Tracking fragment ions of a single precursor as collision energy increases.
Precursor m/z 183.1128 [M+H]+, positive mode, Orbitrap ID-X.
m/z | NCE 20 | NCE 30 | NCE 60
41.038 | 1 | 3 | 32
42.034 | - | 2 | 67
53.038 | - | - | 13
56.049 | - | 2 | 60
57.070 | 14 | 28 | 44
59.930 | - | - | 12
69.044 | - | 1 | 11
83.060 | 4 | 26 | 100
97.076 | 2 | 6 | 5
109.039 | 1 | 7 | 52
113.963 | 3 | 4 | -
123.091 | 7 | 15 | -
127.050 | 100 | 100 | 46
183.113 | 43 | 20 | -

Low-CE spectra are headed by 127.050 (C5H7N2O2+); high-CE spectra are headed by 83.060 (C4H7N2+).
FRAGMENTS: 127.050 C5H7N2O2+, 123.091 C7H11N2+, 109.039 C5H5N2O+, 83.060 C4H7N2+, 69.044 C3H5N2+, 57.070 C4H9+, 41.038 C3H5+
FORMULA: C9H14N2O2
SMILES: C(C)(CC)n1ncc(C(=O)O)c1C
